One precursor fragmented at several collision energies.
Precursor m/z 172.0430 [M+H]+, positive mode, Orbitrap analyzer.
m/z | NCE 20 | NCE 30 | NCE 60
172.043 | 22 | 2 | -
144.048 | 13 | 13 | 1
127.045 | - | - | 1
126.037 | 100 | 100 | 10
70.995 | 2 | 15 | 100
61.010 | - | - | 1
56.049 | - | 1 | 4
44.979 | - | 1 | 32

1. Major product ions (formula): 144.048 C6H10NOS+; 126.037 C6H8NS+
2. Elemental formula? C7H9NO2S
3. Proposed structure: CCc1nc(CC(=O)O)cs1
